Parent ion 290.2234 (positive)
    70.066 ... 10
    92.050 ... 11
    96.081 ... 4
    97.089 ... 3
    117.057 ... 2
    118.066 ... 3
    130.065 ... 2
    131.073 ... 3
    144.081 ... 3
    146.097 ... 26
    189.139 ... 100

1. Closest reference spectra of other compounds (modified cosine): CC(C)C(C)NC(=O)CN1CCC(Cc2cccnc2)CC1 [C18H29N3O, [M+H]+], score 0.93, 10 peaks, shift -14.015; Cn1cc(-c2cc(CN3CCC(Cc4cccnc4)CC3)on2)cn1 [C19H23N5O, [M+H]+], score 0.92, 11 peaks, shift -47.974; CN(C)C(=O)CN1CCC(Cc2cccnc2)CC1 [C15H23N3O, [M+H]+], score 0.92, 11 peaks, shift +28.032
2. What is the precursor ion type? [M+H]+
3. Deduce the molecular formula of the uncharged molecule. C17H27N3O
4. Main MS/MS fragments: 189.139 C12H17N2+; 146.097 C10H12N+; 96.081 C6H10N+; 92.050 C6H6N+; 70.066 C4H8N+
5. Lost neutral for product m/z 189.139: C5H11NO
6. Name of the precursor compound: N-(butan-2-yl)-2-{4-[(pyridin-3-yl)methyl]piperidin-1-yl}acetamide
7. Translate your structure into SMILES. CCC(C)NC(=O)CN1CCC(Cc2cccnc2)CC1
8. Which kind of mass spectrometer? Bruker timsTOF Pro 2
9. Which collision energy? 40 eV
10. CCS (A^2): 181.2
